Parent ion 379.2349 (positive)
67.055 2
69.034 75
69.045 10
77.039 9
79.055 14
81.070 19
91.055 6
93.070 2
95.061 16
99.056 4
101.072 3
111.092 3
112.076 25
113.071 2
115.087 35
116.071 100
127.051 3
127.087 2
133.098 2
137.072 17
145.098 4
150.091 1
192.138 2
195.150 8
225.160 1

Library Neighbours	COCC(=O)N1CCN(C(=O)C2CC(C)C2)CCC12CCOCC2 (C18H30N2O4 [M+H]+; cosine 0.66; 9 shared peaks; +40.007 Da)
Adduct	[M+H]+
Neutral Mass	378.2267
Formula	C19H30N4O4
Smiles	COCC(=O)N1CCN(C(=O)CC(C)n2cccn2)CCC12CCOCC2
Instrument	Bruker timsTOF Pro 2
Collision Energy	60 eV
Ccs	181.7
